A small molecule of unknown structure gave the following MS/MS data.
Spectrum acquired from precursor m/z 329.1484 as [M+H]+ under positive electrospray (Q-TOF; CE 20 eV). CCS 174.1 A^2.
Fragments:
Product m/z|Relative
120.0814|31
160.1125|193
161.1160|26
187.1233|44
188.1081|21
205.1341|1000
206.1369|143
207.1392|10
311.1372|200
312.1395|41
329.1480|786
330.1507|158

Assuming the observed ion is [M+H]+, M is 329.1484 - 1.0073 = 328.1411 Da.
Taking C16H19F3N2O2 from the 49 candidates at 10 ppm (+3.8 ppm error, RDBE 7).
Major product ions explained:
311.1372 C16H18F3N2O+, loss of water (H2O)
187.1233 C12H15N2+, loss of C4H5F3O2
160.1125 C11H14N+, loss of C5H6F3NO2
So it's Cc1ccc(N2CCCC(NC(=O)CCC(F)(F)F)C2=O)cc1, which fits C16H19F3N2O2.
